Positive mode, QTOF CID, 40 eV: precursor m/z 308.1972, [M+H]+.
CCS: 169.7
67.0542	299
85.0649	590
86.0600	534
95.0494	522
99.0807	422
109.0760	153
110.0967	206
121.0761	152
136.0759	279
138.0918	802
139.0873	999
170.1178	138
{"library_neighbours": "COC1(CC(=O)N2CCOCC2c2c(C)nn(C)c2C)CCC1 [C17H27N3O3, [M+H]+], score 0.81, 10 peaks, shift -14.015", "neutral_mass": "307.1896", "formula": "C16H25N3O3", "fragments": "139.0873 C7H11N2O+; 138.0918 C8H12NO+; 136.0759 C8H10NO+; 99.0807 C6H11O+; 95.0494 C6H7O+; 86.0600 C4H8NO+; 85.0649 C5H9O+; 67.0542 C5H7+", "name": "1-[3-(3,5-dimethyl-1H-pyrazol-4-yl)morpholin-4-yl]-2-[1-(methoxymethyl)cyclopropyl]ethan-1-one", "smiles": "COCC1(CC(=O)N2CCOCC2c2c(C)n[nH]c2C)CC1"}
